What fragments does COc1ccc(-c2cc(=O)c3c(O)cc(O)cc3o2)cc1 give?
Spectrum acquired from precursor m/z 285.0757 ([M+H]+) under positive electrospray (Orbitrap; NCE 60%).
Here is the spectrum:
m/z | 133.0648 | 153.0183 | 242.0579 | 270.0531 | 285.0766
I(rel) | 5 | 13 | 100 | 12 | 5
